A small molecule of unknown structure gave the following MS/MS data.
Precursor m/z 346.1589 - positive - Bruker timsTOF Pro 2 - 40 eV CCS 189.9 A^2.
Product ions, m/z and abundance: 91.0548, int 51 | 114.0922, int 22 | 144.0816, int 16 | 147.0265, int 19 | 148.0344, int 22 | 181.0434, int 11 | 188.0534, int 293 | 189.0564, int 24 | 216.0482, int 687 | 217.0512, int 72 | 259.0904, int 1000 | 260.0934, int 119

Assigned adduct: [M+H]+. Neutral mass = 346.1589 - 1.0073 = 345.1516 Da.
formula_candidates=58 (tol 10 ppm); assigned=C18H23N3O2S; error=+1.5 ppm; rdbe=9
Observed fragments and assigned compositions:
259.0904 C14H15N2OS+, loss of morpholine (C4H9NO)
216.0482 C12H10NOS+, loss of C6H14N2O
188.0534 C11H10NS+, loss of C7H14N2O2
91.0548 C7H7+, loss of C11H17N3O2S; benzyl/tropylium
Give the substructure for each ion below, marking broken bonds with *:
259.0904 *CCNC(=O)c1sc(Cc2ccccc2)nc1C
216.0482 *C(=O)c1sc(Cc2ccccc2)nc1C
188.0534 *c1sc(Cc2ccccc2)nc1C
91.0548 *Cc1ccccc1
Confirmed: Cc1nc(Cc2ccccc2)sc1C(=O)NCCN1CCOCC1 (C18H23N3O2S).
